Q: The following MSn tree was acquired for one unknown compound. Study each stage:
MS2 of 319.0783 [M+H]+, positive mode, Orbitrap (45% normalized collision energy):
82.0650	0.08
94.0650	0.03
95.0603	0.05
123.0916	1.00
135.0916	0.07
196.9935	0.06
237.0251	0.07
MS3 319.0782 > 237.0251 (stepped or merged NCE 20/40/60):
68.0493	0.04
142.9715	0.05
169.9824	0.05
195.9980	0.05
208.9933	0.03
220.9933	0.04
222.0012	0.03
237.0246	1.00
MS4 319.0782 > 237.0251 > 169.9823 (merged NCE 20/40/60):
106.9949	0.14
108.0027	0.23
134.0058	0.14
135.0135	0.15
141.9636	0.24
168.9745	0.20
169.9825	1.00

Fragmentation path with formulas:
C15H16ClN4S+ -(C4H6N2)-> C11H10ClN2S+ -(C4H5N)-> C7H5ClNS+
FORMULA	C15H15ClN4S
SMILES	Cc1nccn1CC1CN(c2nc3ccc(Cl)cc3s2)C1
